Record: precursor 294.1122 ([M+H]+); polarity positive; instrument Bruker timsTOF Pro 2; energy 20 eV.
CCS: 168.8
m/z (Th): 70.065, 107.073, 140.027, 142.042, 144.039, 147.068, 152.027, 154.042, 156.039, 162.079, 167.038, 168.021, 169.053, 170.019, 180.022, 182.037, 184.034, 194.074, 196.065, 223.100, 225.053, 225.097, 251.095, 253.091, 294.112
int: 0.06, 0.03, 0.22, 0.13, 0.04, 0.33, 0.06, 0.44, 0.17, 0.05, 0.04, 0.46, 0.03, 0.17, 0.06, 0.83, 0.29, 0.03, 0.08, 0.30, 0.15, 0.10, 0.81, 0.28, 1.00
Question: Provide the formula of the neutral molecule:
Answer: C13H16ClN5O
Question: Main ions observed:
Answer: 182.037 C9H9ClNO+; 180.022 C9H7ClNO+; 168.021 C8H7ClNO+; 154.042 C8H9ClN+; 152.027 C8H7ClN+; 142.042 C7H9ClN+; 140.027 C7H7ClN+
Question: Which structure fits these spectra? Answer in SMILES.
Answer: Cc1ccc(NC(=O)Cn2nnnc2C(C)C)c(Cl)c1
Question: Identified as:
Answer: N-(2-chloro-4-methylphenyl)-2-[5-(propan-2-yl)-1H-1,2,3,4-tetrazol-1-yl]acetamide
